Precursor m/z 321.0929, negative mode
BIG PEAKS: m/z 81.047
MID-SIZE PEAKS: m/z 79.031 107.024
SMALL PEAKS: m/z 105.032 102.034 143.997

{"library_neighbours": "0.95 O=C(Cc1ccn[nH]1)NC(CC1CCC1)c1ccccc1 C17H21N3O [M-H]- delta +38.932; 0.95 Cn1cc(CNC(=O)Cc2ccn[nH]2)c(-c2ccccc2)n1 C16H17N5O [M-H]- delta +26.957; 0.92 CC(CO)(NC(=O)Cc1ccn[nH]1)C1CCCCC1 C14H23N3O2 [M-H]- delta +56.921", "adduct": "[M-H]-", "formula": "C15H16ClFN4O", "name": "N-[1-(3-chloro-4-fluorophenyl)pyrrolidin-3-yl]-2-(1H-imidazol-2-yl)acetamide", "smiles": "c1cnc(CC(=O)NC2CCN(c3ccc(F)c(Cl)c3)C2)[nH]1", "instrument": "Bruker timsTOF Pro 2", "collision_energy": "60 eV", "ccs": "179.2"}
